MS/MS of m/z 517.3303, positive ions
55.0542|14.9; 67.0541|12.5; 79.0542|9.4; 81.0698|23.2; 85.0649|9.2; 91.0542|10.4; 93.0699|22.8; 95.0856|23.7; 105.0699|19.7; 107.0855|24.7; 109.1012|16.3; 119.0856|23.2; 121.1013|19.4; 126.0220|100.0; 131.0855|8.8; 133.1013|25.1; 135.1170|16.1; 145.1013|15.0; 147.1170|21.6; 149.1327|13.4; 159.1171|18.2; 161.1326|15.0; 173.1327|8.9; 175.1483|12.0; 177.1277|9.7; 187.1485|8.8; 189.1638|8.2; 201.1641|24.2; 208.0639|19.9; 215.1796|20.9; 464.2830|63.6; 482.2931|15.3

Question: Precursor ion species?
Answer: [M+NH4]+
Question: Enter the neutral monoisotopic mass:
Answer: 499.2968
Question: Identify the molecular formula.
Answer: C26H45NO6S
Question: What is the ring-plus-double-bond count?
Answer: 5
Question: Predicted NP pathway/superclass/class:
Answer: Terpenoids / Steroids / Cholane steroids
Question: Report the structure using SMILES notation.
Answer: CC(CCC(=O)NCCS(=O)(=O)O)C1CCC2C3C(O)CC4CC(O)CCC4(C)C3CCC12C
Question: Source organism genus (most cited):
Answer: Homo
Question: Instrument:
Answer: Orbitrap ID-X, MSn scans merged into one pseudo-MS2
Question: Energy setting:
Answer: NCE 15/20/40/60 merged
